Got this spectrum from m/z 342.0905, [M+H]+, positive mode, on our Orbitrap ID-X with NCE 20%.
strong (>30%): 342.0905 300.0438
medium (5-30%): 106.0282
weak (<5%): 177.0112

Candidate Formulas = C15H17F2N3S2 (+0.1 ppm), C17H15N3O3S (-0.6 ppm), C10H9F6N7 (+2.5 ppm), C13H18ClF2NO5 (-2.7 ppm), C11H18Cl2FN5O2 (+3.1 ppm); 43 CHNOPSFCl formulas within 5 ppm
Formula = C17H15N3O3S
Neutral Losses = C3H6 (propene) to 300.0438
Groups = ester, amide, benzene ring, pyridine, thiazole
Smiles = n1cccc(C(=O)Nc2nc3ccc(C(=O)OC(C)C)cc3s2)c1
